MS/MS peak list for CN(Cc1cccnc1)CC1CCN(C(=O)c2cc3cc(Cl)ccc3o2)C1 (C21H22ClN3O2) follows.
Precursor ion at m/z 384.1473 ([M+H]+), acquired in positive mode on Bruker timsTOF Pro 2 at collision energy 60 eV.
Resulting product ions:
78.0339 = 4
80.0506 = 4
92.0498 = 100
94.0658 = 61
123.0006 = 28
135.0918 = 4
165.0112 = 2
178.9902 = 88
